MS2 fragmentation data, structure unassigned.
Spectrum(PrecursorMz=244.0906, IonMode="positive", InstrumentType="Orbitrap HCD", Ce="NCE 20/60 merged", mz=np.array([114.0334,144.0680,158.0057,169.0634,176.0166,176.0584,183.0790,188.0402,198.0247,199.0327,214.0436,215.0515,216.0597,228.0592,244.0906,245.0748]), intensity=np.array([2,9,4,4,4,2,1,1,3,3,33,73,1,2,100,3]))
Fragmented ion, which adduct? [M+H]+
Identify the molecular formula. C13H13N3S
What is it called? 2-propylthiazolo[4,5-c]quinolin-4-amine
Structural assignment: c12sc(CCC)nc1c(N)nc1ccccc12
